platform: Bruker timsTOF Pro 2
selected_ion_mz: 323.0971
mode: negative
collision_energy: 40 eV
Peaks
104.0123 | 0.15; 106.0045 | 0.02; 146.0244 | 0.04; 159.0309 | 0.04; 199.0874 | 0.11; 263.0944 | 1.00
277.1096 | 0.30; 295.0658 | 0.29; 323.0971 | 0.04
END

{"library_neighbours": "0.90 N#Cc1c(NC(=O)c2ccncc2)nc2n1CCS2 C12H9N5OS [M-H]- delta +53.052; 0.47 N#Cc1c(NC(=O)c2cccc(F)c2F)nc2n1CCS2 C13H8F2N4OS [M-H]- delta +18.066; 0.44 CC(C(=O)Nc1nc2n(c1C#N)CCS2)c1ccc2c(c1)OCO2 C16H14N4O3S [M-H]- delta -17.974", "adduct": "[M-H]-", "candidate_formulas": "C17H16N4OS (-0.3 ppm), C11H21ClF4N2S (-2.0 ppm), C22H13FN2 (-5.9 ppm), C13H18F2O7 (+7.1 ppm), C13H22ClFN2O2S (-9.5 ppm); 61 CHNOPSFCl formulas within 10 ppm", "formula": "C17H16N4OS", "smiles": "N#Cc1c(NC(=O)c2ccc3c(c2)CCCC3)nc2n1CCS2"}
